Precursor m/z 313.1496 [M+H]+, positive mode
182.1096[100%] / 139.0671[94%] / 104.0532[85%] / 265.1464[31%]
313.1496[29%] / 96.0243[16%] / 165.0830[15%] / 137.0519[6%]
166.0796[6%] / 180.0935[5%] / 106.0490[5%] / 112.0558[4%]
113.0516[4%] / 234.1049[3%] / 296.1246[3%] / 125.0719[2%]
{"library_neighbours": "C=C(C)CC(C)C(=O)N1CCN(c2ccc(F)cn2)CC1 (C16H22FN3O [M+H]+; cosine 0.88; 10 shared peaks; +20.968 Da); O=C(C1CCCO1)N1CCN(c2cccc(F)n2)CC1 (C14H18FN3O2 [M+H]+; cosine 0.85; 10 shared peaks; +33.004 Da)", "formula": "C14H21FN4OS", "neutral_losses": "CH4S (methanethiol) to 265.1464", "name": "(2S)-2-amino-1-[4-(5-fluoropyridin-2-yl)piperazin-1-yl]-4-(methylsulfanyl)butan-1-one", "smiles": "CSCCC(N)C(=O)N1CCN(c2ccc(F)cn2)CC1", "instrument": "Bruker timsTOF Pro 2", "collision_energy": "stepped 20/40/60 eV", "ccs": "173.4"}
